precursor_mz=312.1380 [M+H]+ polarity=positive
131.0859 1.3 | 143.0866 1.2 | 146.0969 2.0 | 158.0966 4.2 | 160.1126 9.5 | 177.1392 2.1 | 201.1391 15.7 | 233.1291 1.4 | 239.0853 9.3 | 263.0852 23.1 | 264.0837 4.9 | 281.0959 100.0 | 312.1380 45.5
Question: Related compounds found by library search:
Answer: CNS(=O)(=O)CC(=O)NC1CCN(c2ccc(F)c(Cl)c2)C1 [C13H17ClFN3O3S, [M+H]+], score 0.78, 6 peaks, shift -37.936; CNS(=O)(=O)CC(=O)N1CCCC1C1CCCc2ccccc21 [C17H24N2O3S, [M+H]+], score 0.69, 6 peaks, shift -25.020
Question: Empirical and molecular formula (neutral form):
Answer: C14H21N3O3S
Question: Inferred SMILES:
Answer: CNS(=O)(=O)CC(=O)N1CC(CN)C(c2ccccc2)C1
Question: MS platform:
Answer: Bruker timsTOF Pro 2
Question: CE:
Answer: 20 eV
Question: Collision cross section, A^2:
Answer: 170.8
